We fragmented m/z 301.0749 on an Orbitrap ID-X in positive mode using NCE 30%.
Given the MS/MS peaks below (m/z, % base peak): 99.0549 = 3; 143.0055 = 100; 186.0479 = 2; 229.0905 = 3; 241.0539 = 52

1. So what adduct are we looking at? [M+H]+
2. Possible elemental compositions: C13H14ClFN2O3 (-0.2 ppm), C9H13ClN8S (+1.3 ppm), C14H9F5N2 (-3.2 ppm), C16H13ClN2O2 (+3.6 ppm), C8H18Cl2N6S (-4.8 ppm); 25 CHNOPSFCl formulas within 5 ppm
3. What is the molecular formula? C13H14ClFN2O3
4. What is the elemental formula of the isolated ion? C13H15ClFN2O3+
5. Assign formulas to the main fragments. 241.0539 C11H11ClFN2O+; 143.0055 C7H5ClF+; 99.0549 C4H7N2O+
6. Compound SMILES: O=C(O)CC1C(=O)NCCN1Cc1ccc(F)cc1Cl
